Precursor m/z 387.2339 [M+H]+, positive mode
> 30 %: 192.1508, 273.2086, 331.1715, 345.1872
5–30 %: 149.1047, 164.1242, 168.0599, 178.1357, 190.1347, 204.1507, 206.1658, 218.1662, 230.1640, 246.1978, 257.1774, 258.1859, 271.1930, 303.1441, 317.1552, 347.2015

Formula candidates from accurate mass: C20H30N6S (+3.5 ppm), C27H30O2 (+5.3 ppm), C19H37F3S2 (-5.8 ppm), C21H33ClF2N2 (-8.8 ppm); 55 CHNOPSFCl formulas within 10 ppm. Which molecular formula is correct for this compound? C20H30N6S. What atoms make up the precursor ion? C20H31N6S+. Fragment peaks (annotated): 347.2015 C17H27N6S+; 345.1872 C17H25N6S+; 331.1715 C16H23N6S+. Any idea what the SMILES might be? CC(C)c1cc(Sc2nnc(C3CCCNC3)n2C2CC2)nc(C(C)C)n1. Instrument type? Bruker timsTOF Pro 2. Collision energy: 60 eV. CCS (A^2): 192.1.
